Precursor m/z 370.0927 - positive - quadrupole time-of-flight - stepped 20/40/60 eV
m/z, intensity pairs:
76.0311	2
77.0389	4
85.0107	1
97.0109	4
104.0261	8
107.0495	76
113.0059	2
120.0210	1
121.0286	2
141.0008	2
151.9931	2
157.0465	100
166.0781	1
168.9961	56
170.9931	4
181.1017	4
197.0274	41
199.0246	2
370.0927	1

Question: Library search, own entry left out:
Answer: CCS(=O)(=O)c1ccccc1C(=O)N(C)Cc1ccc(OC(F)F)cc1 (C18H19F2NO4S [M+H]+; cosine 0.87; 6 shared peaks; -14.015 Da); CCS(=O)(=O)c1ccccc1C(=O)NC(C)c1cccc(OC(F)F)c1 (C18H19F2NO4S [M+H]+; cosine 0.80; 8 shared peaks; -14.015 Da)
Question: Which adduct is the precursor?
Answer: [M+H]+
Question: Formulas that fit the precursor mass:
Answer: C15H20ClN5S2 (+1.5 ppm), C17H17F2NO4S (+2.1 ppm), C20H16FNO3S (+5.2 ppm), C14H19ClF3N3OS (-9.5 ppm); 126 CHNOPSFCl formulas within 10 ppm
Question: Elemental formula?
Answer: C17H17F2NO4S
Question: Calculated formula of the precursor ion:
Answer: C17H18F2NO4S+
Question: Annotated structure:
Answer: c1(S(=O)(=O)CC)ccccc1C(=O)NCc1ccc(OC(F)F)cc1
